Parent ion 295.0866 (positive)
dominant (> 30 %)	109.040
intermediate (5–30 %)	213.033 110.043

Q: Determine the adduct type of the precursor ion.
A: [M+H]+
Q: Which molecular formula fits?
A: C12H14N4O3S
Q: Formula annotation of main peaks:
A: 213.033 C8H9N2O3S+, 109.040 C5H5N2O+
Q: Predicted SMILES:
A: CCc1nc(NC(=O)c2ccnn2C)sc1C(=O)OC
Q: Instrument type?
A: Bruker timsTOF Pro 2
Q: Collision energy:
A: 40 eV
Q: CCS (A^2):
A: 167.6
